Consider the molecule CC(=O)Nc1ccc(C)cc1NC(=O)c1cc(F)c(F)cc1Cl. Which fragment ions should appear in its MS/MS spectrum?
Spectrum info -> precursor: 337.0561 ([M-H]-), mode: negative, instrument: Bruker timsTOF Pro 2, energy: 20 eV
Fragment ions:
mass	height	ion
146.9812	102	C6H2ClF2-
147.0562	905	C8H7N2O-
189.0667	421	C10H9N2O2-
295.0458	118	C14H10ClF2N2O-
337.0557	999	C16H12ClF2N2O2-
CCS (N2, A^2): 174.3
